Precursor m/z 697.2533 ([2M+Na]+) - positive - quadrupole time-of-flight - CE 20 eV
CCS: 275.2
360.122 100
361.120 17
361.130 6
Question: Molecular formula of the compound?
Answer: C20H19NO4
